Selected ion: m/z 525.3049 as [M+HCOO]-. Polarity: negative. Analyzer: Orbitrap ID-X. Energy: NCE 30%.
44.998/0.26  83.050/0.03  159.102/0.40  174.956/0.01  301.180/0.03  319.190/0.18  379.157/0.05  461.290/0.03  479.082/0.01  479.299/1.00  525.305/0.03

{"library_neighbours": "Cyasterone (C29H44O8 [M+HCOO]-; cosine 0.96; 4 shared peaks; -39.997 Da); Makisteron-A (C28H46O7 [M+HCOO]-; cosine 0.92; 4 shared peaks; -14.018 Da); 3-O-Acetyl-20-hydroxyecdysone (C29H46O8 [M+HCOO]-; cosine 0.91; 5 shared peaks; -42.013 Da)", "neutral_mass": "480.3087", "formula": "C27H44O7", "neutral_losses": "CH2O2 (formic acid from the adduct) to 479.299", "class": "Lipids and lipid-like molecules > Steroids and steroid derivatives > Bile acids, alcohols and derivatives", "np_class": "Terpenoids > Steroids > Ecdysteroids", "name": "20-HYDROXYECDYSONE", "smiles": "CC(C)(O)CCC(O)C(C)(O)C1CCC2(O)C3=CC(=O)C4CC(O)C(O)CC4(C)C3CCC12C", "reported_from": "Rhaponticum carthamoides, Ajuga reptans, among others"}
